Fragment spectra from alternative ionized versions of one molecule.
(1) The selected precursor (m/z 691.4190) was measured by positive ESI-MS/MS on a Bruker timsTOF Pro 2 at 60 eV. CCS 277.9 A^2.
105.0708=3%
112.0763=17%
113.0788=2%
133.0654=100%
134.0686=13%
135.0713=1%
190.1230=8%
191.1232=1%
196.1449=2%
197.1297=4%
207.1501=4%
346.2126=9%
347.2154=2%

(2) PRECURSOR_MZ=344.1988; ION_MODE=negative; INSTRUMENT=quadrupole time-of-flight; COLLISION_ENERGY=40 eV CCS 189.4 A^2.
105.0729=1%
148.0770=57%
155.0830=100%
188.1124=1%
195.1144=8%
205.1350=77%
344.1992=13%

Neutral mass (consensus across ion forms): 345.2059 from 691.4190 as [2M+H]+; 345.2061 from 344.1988 as [M-H]-
1. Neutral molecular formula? C19H27N3O3
2. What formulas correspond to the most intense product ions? from the [2M+H]+ precursor, 346.2126 C19H28N3O3+, 207.1501 C12H19N2O+, 190.1230 C12H16NO+, 133.0654 C9H9O+, 112.0763 C6H10NO+
3. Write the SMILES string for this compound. CCc1ccc(C(=O)NC(C)CNC(=O)C2CCCC(=O)N2C)cc1
4. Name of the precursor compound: N-[(2R)-2-[(4-ethylphenyl)formamido]propyl]-1-methyl-6-oxopiperidine-2-carboxamide
